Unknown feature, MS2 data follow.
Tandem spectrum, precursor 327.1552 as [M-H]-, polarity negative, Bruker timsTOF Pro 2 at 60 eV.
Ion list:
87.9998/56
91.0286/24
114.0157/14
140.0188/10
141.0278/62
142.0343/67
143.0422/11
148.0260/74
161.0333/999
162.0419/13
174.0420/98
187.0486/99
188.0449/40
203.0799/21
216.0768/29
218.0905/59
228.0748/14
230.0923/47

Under [M-H]-, neutral M equals 327.1552 + 1.0073 = 328.1625 Da.
Within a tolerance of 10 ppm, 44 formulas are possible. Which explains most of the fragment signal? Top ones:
C14H19F3N6 +0.4 ppm, 99%
C16H25FN2O2S +1.2 ppm, 99%
C16H28N2OS2 -5.6 ppm, 98%
C11H28N4O3S2 +6.7 ppm, 96%
Tie-break: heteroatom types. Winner C14H19F3N6 (+0.4 ppm, RDBE 7); runner-up C16H25FN2O2S needs more element kinds.
Diagnostic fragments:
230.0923 C10H11F3N3-, loss of C4H7N3
218.0905 C9H11F3N3-, loss of C5H7N3
188.0449 C7H5F3N3-, loss of C7H13N3
187.0486 C8H6F3N2-, loss of C6H12N4
174.0420 C7H5F3N2-, loss of C7H13N4
161.0333 C6H4F3N2-, loss of C8H14N4
148.0260 C5H3F3N2-, loss of C9H15N4
141.0278 C6H3F2N2-, loss of C8H15FN4
Best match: 1-[(1-ethyl-1H-1,2,4-triazol-5-yl)methyl]-3-[5-(trifluoromethyl)-1H-imidazol-2-yl]piperidine (C14H19F3N6), SMILES CCn1ncnc1CN1CCCC(c2ncc(C(F)(F)F)[nH]2)C1
